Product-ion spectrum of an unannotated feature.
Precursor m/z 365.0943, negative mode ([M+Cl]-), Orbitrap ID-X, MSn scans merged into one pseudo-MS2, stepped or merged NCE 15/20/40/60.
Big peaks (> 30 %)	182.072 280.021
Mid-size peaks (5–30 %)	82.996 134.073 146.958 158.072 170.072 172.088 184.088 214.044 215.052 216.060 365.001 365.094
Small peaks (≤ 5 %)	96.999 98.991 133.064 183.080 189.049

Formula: C17H19ClN4O
Smiles: Cn1nnc2c1CCC(NC(=O)C1CC1c1ccc(Cl)cc1)C2
